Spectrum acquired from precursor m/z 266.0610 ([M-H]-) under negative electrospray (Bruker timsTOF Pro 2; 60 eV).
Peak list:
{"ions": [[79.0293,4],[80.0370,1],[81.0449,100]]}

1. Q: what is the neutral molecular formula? C11H13N3O3S
2. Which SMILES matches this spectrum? c1ccc(NS(=O)(=O)c2cnn(C)c2)c(O)c1C
